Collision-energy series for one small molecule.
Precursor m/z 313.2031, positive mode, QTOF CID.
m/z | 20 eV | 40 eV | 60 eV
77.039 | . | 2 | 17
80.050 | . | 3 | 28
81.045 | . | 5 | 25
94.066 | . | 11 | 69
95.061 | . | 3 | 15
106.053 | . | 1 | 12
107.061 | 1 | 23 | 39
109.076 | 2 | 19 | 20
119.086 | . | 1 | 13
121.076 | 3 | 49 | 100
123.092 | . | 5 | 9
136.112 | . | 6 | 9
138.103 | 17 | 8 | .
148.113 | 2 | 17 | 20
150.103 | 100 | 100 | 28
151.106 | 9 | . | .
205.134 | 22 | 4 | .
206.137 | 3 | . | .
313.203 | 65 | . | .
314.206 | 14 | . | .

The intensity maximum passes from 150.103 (C8H12N3+) at low energy to 121.076 (C7H9N2+) at high energy.
{"adduct": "[M+H]+", "formula": "C18H24N4O", "smiles": "Cc1cc(C)c(NC(=O)CN2Cc3c[nH]nc3C(C)C2)c(C)c1", "name": "2-{7-methyl-2H,4H,5H,6H,7H-pyrazolo[4,3-c]pyridin-5-yl}-N-(2,4,6-trimethylphenyl)acetamide"}
